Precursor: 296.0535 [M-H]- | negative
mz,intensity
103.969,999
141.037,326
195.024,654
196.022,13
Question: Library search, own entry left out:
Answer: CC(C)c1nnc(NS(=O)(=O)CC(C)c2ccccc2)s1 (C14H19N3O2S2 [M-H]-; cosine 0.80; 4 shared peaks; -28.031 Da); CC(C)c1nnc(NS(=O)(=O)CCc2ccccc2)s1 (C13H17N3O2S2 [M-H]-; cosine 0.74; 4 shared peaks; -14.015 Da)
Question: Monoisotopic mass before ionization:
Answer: 297.0606
Question: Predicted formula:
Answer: C12H15N3O2S2
Question: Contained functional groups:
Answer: sulfonamide, benzene ring
Question: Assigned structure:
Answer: CC(C)c1nnc(NS(=O)(=O)Cc2ccccc2)s1
Question: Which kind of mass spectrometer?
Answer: Bruker timsTOF Pro 2
Question: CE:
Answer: 40 eV
Question: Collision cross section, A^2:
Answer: 165.6
